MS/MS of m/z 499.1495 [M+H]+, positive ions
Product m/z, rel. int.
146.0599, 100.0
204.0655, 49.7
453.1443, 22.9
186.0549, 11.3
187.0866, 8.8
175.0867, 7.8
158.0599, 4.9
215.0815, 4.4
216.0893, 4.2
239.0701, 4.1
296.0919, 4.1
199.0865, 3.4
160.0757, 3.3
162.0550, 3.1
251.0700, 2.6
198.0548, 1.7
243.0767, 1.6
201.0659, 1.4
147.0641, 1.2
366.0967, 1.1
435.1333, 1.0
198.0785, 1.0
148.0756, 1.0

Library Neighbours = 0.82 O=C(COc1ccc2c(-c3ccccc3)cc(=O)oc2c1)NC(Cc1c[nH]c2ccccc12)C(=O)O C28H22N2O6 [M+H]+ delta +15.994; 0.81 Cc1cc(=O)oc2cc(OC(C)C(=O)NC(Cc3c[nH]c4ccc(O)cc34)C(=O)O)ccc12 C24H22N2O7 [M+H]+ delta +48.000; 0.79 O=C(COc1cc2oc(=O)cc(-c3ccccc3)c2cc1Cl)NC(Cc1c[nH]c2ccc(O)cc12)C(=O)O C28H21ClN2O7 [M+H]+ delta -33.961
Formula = C28H22N2O7
Fragments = 453.1443 C27H21N2O5+; 215.0815 C12H11N2O2+; 204.0655 C11H10NO3+; 187.0866 C11H11N2O+; 186.0549 C11H8NO2+; 175.0867 C10H11N2O+; 158.0599 C10H8NO+; 146.0599 C9H8NO+
Groups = carboxylic acid; amide; phenol; benzene ring; indole
Smiles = c1(O)ccc2[nH]cc(CC(NC(=O)COc3ccc4c(-c5ccccc5)cc(=O)oc4c3)C(=O)O)c2c1
Name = EiM07-29406
Instrument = Orbitrap ID-X
Collision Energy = 30% (normalized)
